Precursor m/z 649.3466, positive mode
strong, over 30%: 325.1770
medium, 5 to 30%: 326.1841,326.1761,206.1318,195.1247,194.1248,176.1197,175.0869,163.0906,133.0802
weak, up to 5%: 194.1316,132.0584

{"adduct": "[2M+H]+", "neutral_mass": "324.1699", "formula": "C17H20N6O", "smiles": "CN1C(=O)CCC(CNc2cnccc2C#N)C1c1nccn1C", "name": "3-({[(2S,3R)-1-methyl-2-(1-methyl-1H-imidazol-2-yl)-6-oxopiperidin-3-yl]methyl}amino)pyridine-4-carbonitrile", "instrument": "Bruker timsTOF Pro 2", "collision_energy": "20/40/60 eV combined"}
